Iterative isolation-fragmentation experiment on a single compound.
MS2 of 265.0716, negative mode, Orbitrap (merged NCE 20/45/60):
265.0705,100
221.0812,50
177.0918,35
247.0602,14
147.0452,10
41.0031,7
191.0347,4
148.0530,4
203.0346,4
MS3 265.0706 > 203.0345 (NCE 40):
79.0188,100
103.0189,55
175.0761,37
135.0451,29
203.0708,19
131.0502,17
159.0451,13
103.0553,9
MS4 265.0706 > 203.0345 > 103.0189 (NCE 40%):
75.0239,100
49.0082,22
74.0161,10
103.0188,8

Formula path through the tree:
C13H13O6- -(C2H6O2)-> C11H7O4- -(C4H4O3)-> C7H3O-
ADDUCT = [M-H]-
FORMULA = C13H14O6
CLASS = Benzoic acids and derivatives
NAME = Dihydrocitrinone
SMILES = CC1c2c(C)c(O)c(C(=O)O)c(O)c2C(=O)OC1C
REPORTED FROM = Penicillium citrinum
